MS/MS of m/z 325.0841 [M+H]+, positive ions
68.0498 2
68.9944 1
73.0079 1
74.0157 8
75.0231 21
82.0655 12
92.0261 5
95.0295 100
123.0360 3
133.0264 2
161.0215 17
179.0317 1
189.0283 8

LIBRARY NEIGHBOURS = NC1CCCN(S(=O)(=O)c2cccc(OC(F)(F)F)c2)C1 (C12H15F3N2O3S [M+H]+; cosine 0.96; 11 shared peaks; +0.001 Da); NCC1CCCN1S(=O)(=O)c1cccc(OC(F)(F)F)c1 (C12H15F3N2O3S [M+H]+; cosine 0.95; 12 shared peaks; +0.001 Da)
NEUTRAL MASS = 324.0755
FORMULA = C12H15F3N2O3S
PRECURSOR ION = C12H16F3N2O3S+
SMILES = NCC1CCN(S(=O)(=O)c2cccc(OC(F)(F)F)c2)C1
INSTRUMENT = Bruker timsTOF Pro 2
COLLISION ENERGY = 60 eV
CCS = 171.6
